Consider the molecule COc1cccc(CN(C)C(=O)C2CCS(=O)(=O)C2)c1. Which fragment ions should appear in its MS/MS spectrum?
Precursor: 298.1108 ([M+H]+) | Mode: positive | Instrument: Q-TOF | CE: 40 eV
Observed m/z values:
# major (>30%)
121.0649
# moderate (5-30%)
77.0382 91.0544
# minor (<5%)
78.0458 106.0422
